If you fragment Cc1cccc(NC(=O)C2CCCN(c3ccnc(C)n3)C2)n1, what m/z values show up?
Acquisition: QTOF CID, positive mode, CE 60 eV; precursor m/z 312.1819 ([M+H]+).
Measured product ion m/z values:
# STRONG (>30%)
92.0502; 93.0454; 111.0559; 121.0769; 148.0877
# MEDIUM (5-30%)
70.0294; 109.0767; 122.0718; 134.0721; 135.0553; 175.0878; 176.1189
CCS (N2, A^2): 179.8
